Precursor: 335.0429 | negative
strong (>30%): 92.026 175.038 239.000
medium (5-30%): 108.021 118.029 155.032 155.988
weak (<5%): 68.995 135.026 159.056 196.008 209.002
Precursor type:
[M-H]-
Candidate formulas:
C11H11F3N4O3S (-0.7 ppm), C9H13F4N2O5P (+1.1 ppm), C13H15ClF2N2O2S (-2.7 ppm), C19H13ClN2S (+4.1 ppm); 110 CHNOPSFCl formulas within 10 ppm
Suggest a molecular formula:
C11H11F3N4O3S
Substructure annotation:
sulfonamide; benzene ring; trifluoromethyl
Connectivity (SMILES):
Cc1nn[nH]c1NS(=O)(=O)c1ccc(OCC(F)(F)F)cc1
Instrument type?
Bruker timsTOF Pro 2
Collision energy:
40 eV
Collision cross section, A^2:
181.3
